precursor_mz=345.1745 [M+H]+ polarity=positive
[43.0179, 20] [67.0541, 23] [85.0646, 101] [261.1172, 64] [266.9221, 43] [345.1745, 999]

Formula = C18H24N4OS
Fragments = 261.1172 C13H17N4S+, 85.0646 C5H9O+
Rdbe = 9
Smiles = CC1CN(c2nnc(-c3ccccc3)n2CC2CCCO2)CCS1
Instrument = Orbitrap ID-X
Collision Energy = NCE 20
